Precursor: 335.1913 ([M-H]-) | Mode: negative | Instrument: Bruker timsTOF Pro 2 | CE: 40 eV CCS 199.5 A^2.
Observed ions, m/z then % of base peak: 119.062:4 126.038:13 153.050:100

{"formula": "C17H28N4OS", "fragments": "153.050 C7H9N2S-, 126.038 C6H8NS-, 119.062 C7H7N2-", "smiles": "CCCCN1CCC(NC(=O)Nc2nc3c(s2)CCCC3)CC1"}
